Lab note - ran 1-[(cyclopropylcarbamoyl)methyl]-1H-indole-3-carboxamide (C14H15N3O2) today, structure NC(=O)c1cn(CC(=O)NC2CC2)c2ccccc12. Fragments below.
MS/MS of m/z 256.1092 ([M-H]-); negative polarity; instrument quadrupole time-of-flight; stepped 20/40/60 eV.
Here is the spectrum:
big peaks [30-100%]: m/z 130.066 [C9H8N-], 171.056 [C10H7N2O-], 173.072 [C10H9N2O-]
mid-size peaks [5-30%]: m/z 116.051 [C8H6N-], 128.051 [C9H6N-], 159.056 [C9H7N2O-], 256.110 [C14H14N3O2-]
small peaks [0-5%]: m/z 141.046 [C9H5N2-]
